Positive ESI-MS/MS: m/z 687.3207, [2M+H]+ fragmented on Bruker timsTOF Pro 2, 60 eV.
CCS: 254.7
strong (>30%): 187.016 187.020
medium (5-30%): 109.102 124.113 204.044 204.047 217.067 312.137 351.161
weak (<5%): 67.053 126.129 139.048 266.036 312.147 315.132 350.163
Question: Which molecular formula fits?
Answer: C15H25N3O4S
Question: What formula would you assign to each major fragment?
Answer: 126.129 C8H16N+, 124.113 C8H14N+, 109.102 C8H13+, 67.053 C5H7+
Question: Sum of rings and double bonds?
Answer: 5
Question: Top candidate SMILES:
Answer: COC1CCC(C)(CNS(=O)(=O)c2cnn3c2OCCC3)CC1
